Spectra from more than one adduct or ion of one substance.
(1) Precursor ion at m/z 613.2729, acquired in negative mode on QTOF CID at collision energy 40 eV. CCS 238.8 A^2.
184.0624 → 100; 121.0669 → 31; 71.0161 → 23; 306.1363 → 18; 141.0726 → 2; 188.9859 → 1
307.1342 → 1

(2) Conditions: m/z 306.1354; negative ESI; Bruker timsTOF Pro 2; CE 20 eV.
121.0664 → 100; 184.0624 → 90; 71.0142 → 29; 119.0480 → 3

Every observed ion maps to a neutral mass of 307.1401 from 613.2729 as [2M-H]-, 307.1427 from 306.1354 as [M-H]-.
Question: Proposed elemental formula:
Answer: C16H21NO5
Question: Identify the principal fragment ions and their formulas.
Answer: from the [M-H]- precursor, 184.0624 C8H10NO4-; 121.0664 C8H9O-; 71.0142 C3H3O2-
Question: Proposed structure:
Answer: Cc1cc(OCCC(=O)N2CCOCC2C(=O)O)ccc1C
